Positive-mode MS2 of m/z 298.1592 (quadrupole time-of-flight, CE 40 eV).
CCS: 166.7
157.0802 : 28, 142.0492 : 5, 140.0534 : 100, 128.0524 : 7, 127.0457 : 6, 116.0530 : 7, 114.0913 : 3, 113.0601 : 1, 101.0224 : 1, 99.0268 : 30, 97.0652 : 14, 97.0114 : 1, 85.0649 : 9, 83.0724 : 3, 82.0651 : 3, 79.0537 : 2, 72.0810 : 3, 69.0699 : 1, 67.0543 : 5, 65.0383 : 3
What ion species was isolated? [M+H]+
Molecular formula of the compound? C14H23N3O2S
Composition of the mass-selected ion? C14H24N3O2S+
Write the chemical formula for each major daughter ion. 157.0802 C7H13N2S+; 140.0534 C7H10NS+; 128.0524 C6H10NS+; 97.0652 C6H9O+; 85.0649 C5H9O+
Candidate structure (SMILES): Cc1nc(C)c(CCNC(=O)C2(CN)CCOCC2)s1
